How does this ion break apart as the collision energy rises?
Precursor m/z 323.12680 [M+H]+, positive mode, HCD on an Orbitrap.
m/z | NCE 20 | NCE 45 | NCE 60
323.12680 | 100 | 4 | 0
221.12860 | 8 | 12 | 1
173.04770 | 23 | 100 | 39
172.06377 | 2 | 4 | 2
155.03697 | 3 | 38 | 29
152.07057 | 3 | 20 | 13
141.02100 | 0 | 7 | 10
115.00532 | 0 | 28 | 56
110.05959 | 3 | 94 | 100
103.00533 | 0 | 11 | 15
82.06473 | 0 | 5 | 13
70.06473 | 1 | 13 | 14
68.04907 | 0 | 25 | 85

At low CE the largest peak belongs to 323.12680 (C15H20ClN4O2+); by high CE, 110.05959 (C6H8NO+) is largest.
Label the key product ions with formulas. 221.12860 C12H17N2O2+, 155.03697 C7H8ClN2+, 152.07057 C8H10NO2+, 141.02100 C6H6ClN2+, 115.00532 C4H4ClN2+, 110.05959 C6H8NO+, 103.00533 C3H4ClN2+, 82.06473 C5H8N+. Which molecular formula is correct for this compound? C15H19ClN4O2. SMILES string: Cc1noc(C)c1CCC(=O)N1CC(Cn2cc(Cl)cn2)C1.
